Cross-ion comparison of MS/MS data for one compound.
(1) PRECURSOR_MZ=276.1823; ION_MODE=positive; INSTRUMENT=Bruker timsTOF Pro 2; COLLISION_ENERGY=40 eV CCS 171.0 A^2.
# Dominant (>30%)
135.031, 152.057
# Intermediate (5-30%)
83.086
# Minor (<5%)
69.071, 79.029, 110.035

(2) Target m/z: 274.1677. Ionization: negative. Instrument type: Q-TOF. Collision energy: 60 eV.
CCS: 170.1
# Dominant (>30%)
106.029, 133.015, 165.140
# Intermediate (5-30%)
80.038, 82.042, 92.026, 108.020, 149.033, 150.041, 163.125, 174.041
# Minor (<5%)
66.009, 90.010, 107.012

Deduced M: 275.1750 from 276.1823 as [M+H]+, 275.1750 from 274.1677 as [M-H]-.
Q: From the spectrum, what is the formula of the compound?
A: C14H21N5O
Q: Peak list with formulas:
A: from the [M-H]- precursor, 174.041 C7H4N5O-; 150.041 C5H4N5O-; 149.033 C5H3N5O-; 133.015 C5HN4O-
Q: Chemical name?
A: 6-[(2-tert-butylcyclopentyl)amino]-1H,4H,7H-pyrazolo[3,4-d]pyrimidin-4-one
Q: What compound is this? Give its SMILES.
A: CC(C)(C)C1CCCC1Nc1nc(=O)c2cn[nH]c2[nH]1
